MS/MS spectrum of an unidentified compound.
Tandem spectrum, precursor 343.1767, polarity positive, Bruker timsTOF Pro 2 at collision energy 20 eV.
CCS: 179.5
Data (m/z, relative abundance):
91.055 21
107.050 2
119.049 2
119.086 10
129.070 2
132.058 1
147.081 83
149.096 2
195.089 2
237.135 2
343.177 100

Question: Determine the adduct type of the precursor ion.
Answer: [M+H]+
Question: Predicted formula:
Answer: C18H22N4O3
Question: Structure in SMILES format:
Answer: Nc1nnc(C23COCC2CN(Cc2ccccc2OC2CC2)C3)o1
